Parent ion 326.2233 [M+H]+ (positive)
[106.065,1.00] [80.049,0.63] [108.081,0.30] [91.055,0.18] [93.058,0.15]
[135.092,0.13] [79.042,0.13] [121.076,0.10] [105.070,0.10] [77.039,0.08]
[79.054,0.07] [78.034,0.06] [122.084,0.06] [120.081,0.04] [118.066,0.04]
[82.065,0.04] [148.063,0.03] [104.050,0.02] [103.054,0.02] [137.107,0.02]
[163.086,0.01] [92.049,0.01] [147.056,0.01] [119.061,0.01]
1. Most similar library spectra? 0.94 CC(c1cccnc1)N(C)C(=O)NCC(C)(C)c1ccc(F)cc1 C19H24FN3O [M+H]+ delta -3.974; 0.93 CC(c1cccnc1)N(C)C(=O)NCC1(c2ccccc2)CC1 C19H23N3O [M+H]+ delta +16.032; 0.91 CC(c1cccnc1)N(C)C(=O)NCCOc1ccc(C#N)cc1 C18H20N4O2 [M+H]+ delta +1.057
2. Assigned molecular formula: C20H27N3O
3. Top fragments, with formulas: 108.081 C7H10N+; 106.065 C7H8N+; 80.049 C5H6N+
4. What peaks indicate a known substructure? 77.039 = phenyl
5. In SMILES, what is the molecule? CC(c1cccnc1)N(C)C(=O)NC(C)C(C)(C)c1ccccc1
6. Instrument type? Bruker timsTOF Pro 2
7. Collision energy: 60 eV
8. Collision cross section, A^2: 176.5
